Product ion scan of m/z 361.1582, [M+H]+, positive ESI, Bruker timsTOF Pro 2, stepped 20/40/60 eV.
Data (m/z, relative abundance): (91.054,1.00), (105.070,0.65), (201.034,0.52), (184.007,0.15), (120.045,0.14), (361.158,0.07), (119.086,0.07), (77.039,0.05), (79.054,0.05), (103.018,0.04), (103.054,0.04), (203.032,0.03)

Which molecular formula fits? C19H24N2O3S. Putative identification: 3-[(2-benzyl-3-methylbutyl)sulfamoyl]benzamide. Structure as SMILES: CC(C)C(CNS(=O)(=O)c1cccc(C(N)=O)c1)Cc1ccccc1.
